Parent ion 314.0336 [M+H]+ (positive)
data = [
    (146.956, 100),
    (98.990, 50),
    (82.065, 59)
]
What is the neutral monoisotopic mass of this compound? 313.0265. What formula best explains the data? C13H15NO2S3. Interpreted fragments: 146.956 C4H3O2S2+; 82.065 C5H8N+. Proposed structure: O=S(=O)(c1cccs1)N1CCC(c2cccs2)CC1. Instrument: Orbitrap ID-X. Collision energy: NCE 60%.
